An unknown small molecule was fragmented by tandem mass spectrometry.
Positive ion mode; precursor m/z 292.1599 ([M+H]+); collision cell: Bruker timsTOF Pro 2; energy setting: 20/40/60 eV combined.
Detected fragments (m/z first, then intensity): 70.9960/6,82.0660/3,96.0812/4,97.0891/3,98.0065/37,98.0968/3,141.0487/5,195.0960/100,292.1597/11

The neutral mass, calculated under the [M+H]+ assumption, is 292.1599 - 1.0073 = 291.1526 Da.
15 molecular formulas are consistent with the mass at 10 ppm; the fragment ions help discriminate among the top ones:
C11H22FN5OS -1.0 ppm, 100%
C14H21N5S +2.9 ppm, 100%
C13H23ClFN3O +4.3 ppm, 96%
C11H19F2N5O2 +6.7 ppm, 100%
Tied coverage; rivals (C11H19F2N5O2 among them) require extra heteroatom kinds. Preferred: C14H21N5S, +2.9 ppm, RDBE 7.
Annotated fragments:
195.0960 C10H15N2S+, loss of C4H7N3
141.0487 C6H9N2S+, loss of C8H13N3
98.0065 C4H4NS+, loss of C10H18N4
96.0812 C6H10N+, loss of C8H12N4S
82.0660 C5H8N+, loss of C9H14N4S
Likely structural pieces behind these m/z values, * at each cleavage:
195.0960 *CC1CCCCN1Cc1cscn1
141.0487 *CCN(*)Cc1cscn1
98.0065 *Cc1cscn1
82.0660 *C1CCCCN1*
ID: Cc1nc(C)n(CC2CCCCN2Cc2cscn2)n1  FORMULA: C14H21N5S
